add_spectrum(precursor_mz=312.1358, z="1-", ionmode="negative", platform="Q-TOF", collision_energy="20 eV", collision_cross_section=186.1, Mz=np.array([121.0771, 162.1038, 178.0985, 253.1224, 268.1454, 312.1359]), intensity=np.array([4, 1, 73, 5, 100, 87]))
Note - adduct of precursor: [M-H]-
Monoisotopic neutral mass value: 313.1426
Predicted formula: C17H19N3O3
Product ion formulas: 268.1454 C16H18N3O-, 178.0985 C9H12N3O-, 121.0771 C7H9N2-
Losses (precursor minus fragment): CO2 (carbon dioxide) to 268.1454
Best-matching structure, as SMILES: CC(C)c1ncncc1C(=O)N(C)Cc1ccc(C(=O)O)cc1
